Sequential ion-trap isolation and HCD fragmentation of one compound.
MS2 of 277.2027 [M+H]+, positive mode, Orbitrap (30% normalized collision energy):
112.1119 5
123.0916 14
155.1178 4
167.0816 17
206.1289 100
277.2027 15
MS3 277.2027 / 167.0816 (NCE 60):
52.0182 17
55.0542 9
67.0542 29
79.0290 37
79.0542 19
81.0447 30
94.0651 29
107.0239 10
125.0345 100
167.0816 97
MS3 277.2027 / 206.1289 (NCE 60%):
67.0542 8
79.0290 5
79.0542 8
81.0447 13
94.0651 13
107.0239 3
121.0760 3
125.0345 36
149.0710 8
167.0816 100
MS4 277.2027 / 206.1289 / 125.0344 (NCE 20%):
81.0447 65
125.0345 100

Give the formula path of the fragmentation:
C15H25N4O+, minus C4H9N gives C11H16N3O+
FORMULA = C15H24N4O
SMILES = CC(CNC(=O)c1ncc2n1CCCC2)N1CCCC1
